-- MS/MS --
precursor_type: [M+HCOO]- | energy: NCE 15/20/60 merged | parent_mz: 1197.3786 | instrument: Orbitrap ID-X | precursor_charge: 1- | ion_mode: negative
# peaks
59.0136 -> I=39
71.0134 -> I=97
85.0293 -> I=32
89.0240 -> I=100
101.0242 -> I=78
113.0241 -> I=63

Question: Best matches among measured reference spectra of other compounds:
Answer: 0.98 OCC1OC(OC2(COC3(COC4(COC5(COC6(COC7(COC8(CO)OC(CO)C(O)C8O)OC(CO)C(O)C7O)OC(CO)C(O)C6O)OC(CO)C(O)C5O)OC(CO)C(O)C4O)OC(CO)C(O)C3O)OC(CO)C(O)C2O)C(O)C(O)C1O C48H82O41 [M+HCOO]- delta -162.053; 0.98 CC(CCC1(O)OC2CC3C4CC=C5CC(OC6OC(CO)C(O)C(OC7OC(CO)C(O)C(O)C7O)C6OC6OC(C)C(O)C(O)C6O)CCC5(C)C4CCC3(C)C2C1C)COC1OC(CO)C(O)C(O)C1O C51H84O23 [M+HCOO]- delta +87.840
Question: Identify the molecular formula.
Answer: C42H72O36
Question: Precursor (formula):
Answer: C43H73O38-
Question: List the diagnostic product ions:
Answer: 113.0241 = hexuronic-acid or hexose ring fragment; 59.0136 = acetate or sugar cross-ring ion
Question: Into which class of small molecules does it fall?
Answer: Organic oxygen compounds > Organooxygen compounds
Question: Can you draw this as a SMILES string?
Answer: OCC1OC(OC2(COC3(COC4(COC5(COC6(COC7(CO)OC(CO)C(O)C7O)OC(CO)C(O)C6O)OC(CO)C(O)C5O)OC(CO)C(O)C4O)OC(CO)C(O)C3O)OC(CO)C(O)C2O)C(O)C(O)C1O
Question: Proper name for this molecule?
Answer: 1-Kestoheptaose
